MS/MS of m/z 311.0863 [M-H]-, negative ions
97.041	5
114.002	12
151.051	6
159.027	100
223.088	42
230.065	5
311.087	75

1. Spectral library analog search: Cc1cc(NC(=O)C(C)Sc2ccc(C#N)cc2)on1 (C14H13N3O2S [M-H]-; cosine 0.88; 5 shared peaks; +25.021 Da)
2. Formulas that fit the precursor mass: C17H16N2O2S (+1.0 ppm), C10H13FN8OS (+6.0 ppm), C11H18F2N2O4S (-6.3 ppm), C9H12F4N6O2 (-7.1 ppm), C14H20N2O2S2 (-9.8 ppm); 57 CHNOPSFCl formulas within 10 ppm
3. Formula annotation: C17H16N2O2S
4. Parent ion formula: C17H15N2O2S-
5. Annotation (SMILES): Cc1cc(NC(=O)C(C)Sc2ccc3ccccc3c2)on1
6. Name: N-(3-methyl-1,2-oxazol-5-yl)-2-(naphthalen-2-ylsulfanyl)propanamide
7. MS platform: Bruker timsTOF Pro 2
8. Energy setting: 20 eV
9. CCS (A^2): 177.9
